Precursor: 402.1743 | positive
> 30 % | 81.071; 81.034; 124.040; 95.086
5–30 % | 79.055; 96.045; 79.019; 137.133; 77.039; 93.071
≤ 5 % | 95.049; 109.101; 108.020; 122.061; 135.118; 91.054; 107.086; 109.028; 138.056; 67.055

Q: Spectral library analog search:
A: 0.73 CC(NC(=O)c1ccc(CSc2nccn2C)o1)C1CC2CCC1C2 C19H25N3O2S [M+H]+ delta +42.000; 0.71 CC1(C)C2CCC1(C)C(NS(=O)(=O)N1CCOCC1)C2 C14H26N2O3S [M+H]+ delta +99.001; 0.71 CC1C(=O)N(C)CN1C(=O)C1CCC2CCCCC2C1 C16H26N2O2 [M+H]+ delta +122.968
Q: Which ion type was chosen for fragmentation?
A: [M+H]+
Q: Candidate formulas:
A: C12H28N5O8P (-1.3 ppm), C22H27NO4S (+2.4 ppm), C23H28FNS2 (+5.7 ppm), C25H21F2N3 (-8.3 ppm); 97 CHNOPSFCl formulas within 10 ppm
Q: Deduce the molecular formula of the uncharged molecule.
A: C22H27NO4S
Q: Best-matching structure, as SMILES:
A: CC1(C)C2CCC1(C)C(NC(=O)c1ccc(CS(=O)(=O)c3ccccc3)o1)C2
Q: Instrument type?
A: Bruker timsTOF Pro 2
Q: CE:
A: 60 eV
Q: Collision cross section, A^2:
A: 210.0
